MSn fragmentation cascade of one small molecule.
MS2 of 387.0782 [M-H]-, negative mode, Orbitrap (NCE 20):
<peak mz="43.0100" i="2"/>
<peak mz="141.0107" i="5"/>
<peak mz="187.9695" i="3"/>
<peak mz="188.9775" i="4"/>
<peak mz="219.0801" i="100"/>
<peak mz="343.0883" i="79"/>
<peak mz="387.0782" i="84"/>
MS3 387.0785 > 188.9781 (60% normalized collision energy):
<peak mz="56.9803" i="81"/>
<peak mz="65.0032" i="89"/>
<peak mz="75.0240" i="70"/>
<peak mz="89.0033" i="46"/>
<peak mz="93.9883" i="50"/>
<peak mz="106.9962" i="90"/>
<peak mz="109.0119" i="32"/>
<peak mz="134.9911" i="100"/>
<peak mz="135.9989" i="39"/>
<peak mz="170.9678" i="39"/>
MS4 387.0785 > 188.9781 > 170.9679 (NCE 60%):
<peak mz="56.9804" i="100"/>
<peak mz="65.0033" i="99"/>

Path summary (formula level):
C16H20ClN2O5S- -(C9H14N2O3)-> C7H6ClO2S- -(H2O)-> C7H4ClOS-
Formula: C16H21ClN2O5S
Structure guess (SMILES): C1(CNS(=O)(=O)c2cc(C(=O)O)cc(Cl)c2C)(N2CCOCC2)CC1
Any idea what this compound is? 3-chloro-4-methyl-5-({[1-(morpholin-4-yl)cyclopropyl]methyl}sulfamoyl)benzoic acid
